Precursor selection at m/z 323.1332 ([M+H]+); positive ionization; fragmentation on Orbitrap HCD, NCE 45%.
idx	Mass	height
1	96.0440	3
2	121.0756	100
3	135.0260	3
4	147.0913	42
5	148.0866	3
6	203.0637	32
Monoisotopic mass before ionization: 322.1252
Which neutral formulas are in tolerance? C13H21F2N2O3P (+0.4 ppm), C13H22O9 (-1.4 ppm), C18H18N4S (+2.2 ppm), C14H23FO5S (+2.8 ppm); 26 CHNOPSFCl formulas within 5 ppm
Give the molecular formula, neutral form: C18H18N4S
What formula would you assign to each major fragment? 203.0637 C11H11N2S+; 148.0866 C8H10N3+; 147.0913 C9H11N2+; 121.0756 C7H9N2+
What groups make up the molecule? benzene ring, pyridine, piperazine, thiazole
Structural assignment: c1ccc(-c2csc(N3CCN(c4ccccn4)CC3)n2)cc1
